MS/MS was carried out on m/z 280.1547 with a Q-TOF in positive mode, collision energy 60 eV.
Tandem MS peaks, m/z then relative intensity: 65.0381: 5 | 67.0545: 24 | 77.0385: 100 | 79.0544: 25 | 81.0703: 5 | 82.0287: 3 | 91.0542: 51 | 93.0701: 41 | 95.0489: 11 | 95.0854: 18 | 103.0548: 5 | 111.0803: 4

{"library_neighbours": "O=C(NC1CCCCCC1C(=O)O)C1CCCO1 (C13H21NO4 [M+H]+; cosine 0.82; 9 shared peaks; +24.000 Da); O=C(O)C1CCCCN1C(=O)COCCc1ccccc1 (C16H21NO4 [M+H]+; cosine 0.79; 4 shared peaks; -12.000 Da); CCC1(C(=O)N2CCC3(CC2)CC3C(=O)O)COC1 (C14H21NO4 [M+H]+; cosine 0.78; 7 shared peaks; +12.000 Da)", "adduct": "[M+H]+", "formula": "C15H21NO4", "smiles": "O=C(NC1CC2CC2(C(=O)O)C1)C1CC2CCC(C1)O2"}
